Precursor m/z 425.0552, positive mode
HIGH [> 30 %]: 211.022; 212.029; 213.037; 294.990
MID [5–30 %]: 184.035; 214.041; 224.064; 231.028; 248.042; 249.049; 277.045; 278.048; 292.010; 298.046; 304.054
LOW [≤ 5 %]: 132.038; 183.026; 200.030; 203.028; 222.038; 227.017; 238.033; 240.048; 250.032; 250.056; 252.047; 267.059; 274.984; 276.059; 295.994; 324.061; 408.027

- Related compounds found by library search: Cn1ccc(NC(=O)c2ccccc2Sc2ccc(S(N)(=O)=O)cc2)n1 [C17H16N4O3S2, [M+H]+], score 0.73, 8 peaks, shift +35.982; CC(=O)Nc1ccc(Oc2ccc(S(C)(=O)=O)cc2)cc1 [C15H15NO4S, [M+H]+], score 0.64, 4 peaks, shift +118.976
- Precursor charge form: [M+H]+
- Formula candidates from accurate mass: C19H9F5N2O4 (-0.8 ppm), C17H14F2N4O3S2 (+0.9 ppm), C10H17F5O10S (+3.9 ppm), C11H20Cl2F5N2O3P (-7.0 ppm), C11H19F2N2O9PS (-8.9 ppm); 326 CHNOPSFCl formulas within 10 ppm
- Best-fit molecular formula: C17H14F2N4O3S2
- Determine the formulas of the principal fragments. 304.054 C17H10N3OS+, 292.010 C13H10NO3S2+, 213.037 C13H9OS+, 183.026 C12H7S+
- Please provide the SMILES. NS(=O)(=O)c1ccc(Sc2ccccc2C(=O)Nc2cnn(C(F)F)c2)cc1
- MS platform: Bruker timsTOF Pro 2
- Energy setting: 40 eV
- Collision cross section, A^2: 190.9
